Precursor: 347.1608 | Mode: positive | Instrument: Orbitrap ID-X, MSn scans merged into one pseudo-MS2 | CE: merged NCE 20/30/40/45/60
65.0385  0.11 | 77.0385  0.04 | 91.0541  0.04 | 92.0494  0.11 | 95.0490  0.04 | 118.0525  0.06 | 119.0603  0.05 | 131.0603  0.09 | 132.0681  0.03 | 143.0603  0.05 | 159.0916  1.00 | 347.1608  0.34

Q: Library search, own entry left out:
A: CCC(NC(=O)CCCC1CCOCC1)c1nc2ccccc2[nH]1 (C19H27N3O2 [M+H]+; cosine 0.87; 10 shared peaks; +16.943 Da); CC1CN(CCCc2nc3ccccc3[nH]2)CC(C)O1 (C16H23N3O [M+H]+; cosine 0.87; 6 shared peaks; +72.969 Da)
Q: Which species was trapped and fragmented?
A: [M+H]+
Q: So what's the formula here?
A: C19H18N6O
Q: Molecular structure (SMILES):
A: Cn1c(CCNC(=O)c2cc(-c3ccccn3)n[nH]2)nc2ccccc21
